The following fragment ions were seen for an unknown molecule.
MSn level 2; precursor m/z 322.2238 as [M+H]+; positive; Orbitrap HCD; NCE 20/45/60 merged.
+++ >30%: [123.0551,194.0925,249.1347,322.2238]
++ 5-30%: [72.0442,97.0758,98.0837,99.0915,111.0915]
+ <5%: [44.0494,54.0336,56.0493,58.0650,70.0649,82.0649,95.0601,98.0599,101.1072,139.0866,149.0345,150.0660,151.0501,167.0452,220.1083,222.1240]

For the [M+H]+ case the neutral comes to 322.2238 - 1.0073 = 321.2165 Da.
5 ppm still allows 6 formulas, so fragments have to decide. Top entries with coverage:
C16H27N5O2 +0.2 ppm, 98%
C16H35NOS2 +1.6 ppm, 31%
C13H28FN5O3 -3.4 ppm, 38%
C14H32N3O3P -5.0 ppm, 38%
Fragment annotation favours C16H27N5O2, with a +0.2 ppm error and RDBE of 6.
How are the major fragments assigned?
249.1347 C12H17N4O2+, loss of C4H11N
194.0925 C9H12N3O2+, loss of C7H16N2
123.0551 C6H7N2O+, loss of C10H21N3O
98.0837 C5H10N2+, loss of C11H18N3O2
72.0442 C3H6NO+, loss of C13H22N4O
Solution: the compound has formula C16H27N5O2 and SMILES Cc1cc(C(=O)N2CCN(C)CC2)nn1CC(=O)NCC(C)C.
